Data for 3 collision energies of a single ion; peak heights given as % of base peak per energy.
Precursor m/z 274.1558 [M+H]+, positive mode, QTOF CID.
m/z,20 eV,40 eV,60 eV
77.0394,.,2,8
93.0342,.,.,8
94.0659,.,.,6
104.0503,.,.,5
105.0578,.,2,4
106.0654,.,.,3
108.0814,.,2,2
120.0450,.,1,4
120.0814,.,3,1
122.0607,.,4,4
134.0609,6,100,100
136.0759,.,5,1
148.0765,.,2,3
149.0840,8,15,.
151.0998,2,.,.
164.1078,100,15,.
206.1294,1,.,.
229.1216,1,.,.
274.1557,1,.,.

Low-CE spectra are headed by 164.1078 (C10H14NO+); high-CE spectra are headed by 134.0609 (C8H8NO+).
FRAGMENTS: 164.1078 C10H14NO+; 149.0840 C9H11NO+; 134.0609 C8H8NO+
FORMULA: C15H19N3O2
SMILES: CCOc1ccccc1N(C)Cc1noc(C2CC2)n1
